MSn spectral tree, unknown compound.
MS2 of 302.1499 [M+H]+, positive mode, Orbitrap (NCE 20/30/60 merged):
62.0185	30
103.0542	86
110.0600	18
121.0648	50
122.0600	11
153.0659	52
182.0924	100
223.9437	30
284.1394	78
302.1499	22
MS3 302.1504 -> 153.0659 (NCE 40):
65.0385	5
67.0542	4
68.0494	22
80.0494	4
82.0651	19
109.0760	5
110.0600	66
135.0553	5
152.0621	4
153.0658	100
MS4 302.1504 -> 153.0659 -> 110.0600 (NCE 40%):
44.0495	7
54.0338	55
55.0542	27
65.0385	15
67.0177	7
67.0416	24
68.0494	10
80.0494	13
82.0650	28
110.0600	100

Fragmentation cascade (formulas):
C16H20N3O3+ -(C9H11NO)-> C7H9N2O2+ -(CHNO)-> C6H8NO+
{"formula": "C16H19N3O3", "smiles": "c1ccc(C(O)CN2CCC(c3cc(=O)[nH]c(=O)[nH]3)C2)cc1"}
